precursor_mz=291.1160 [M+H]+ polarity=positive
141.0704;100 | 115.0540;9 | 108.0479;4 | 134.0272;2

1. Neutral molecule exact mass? 290.1089
2. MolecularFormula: C15H18N2O2S
3. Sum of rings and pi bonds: 8
4. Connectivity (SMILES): CS(=O)CCNC(=O)NCc1ccc2ccccc2c1
5. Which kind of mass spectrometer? Bruker timsTOF Pro 2
6. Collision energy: 40 eV
7. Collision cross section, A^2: 165.7
